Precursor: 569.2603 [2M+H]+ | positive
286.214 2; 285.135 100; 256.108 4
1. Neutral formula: C15H16N4O2
2. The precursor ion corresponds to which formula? C30H33N8O4+
3. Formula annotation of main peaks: 285.135 C15H17N4O2+; 256.108 C14H14N3O2+
4. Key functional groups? amide, lactam, benzene ring, imidazole
5. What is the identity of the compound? N-[3-(1-methyl-1H-imidazol-2-yl)phenyl]-5-oxopyrrolidine-3-carboxamide
6. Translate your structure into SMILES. Cn1ccnc1-c1cccc(NC(=O)C2CNC(=O)C2)c1
7. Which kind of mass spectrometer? Bruker timsTOF Pro 2
8. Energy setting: 40 eV
9. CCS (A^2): 278.4
